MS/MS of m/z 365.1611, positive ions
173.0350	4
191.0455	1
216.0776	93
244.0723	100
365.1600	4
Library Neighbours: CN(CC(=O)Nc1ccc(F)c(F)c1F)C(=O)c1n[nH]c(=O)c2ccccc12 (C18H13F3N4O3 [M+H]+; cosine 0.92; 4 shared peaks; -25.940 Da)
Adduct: [M+H]+
Formula: C20H20N4O3
Precursor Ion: C20H21N4O3+
Fragments: 244.0723 C12H10N3O3+, 216.0776 C11H10N3O2+, 173.0350 C9H5N2O2+
Groups: amide, benzene ring
Smiles: Cc1ccc(C)c(NC(=O)CN(C)C(=O)c2n[nH]c(=O)c3ccccc23)c1
Instrument: Bruker timsTOF Pro 2
Collision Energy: 20 eV
Ccs: 186.7
